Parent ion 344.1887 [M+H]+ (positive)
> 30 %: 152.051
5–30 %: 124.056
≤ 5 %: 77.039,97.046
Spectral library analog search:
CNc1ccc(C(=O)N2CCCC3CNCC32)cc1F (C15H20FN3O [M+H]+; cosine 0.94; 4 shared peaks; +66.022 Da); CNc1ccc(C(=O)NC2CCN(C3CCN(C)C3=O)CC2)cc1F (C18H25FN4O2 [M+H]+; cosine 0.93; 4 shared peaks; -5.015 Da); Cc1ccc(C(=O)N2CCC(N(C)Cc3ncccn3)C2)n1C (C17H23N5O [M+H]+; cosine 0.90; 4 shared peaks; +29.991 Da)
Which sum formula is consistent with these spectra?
C18H22FN5O
Which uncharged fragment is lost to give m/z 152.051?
C10H16N4
Any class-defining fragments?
77.039 = phenyl
Elucidated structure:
c1(C(=O)N2CCC(n3ncc4c3CNC4)CC2)ccc(NC)c(F)c1
Which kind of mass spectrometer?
Bruker timsTOF Pro 2
CE:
40 eV
Collision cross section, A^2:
179.9
